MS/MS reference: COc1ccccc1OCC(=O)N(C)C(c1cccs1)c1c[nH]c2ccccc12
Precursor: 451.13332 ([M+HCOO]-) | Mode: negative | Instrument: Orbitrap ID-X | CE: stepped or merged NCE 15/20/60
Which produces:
over 30%: 134.06003,162.05464 | 5 to 30%: 123.04391,108.02075
